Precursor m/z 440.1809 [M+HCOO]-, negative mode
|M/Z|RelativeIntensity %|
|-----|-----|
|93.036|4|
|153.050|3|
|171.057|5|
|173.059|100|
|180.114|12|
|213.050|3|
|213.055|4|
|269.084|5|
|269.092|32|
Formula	C20H24F3N3O2
Fragments	180.114 C9H14N3O-, 173.059 C9H8F3-, 153.050 C9H7F2-
Smiles	CC(Cc1nc(CC(=O)NC2CCCCC2)no1)c1cccc(C(F)(F)F)c1
Name	N-cyclohexyl-2-(5-{2-[3-(trifluoromethyl)phenyl]propyl}-1,2,4-oxadiazol-3-yl)acetamide
Instrument	Bruker timsTOF Pro 2
Collision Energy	40 eV
Ccs	205.2
